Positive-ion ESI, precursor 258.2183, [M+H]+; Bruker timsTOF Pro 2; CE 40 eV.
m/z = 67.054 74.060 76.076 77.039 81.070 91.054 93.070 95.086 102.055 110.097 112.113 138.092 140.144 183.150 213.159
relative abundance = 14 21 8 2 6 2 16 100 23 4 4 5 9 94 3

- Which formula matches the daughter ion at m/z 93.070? C7H9+
- Which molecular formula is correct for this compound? C13H27N3O2
- Which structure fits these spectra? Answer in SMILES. CN(C)CC1(CNC(=O)N(C)CCO)CCCC1
